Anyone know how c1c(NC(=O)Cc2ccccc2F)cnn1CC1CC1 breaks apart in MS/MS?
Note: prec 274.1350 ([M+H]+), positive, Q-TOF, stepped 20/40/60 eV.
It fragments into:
220.0887 100 C11H11FN3O+
274.1356 76 C15H17FN3O+
109.0455 69 C7H6F+
232.0885 22 C12H11FN3O+
84.0559 13 C3H6N3+
138.1034 8
96.0561 7 C4H6N3+
83.0296 5
121.0767 3
187.0674 2
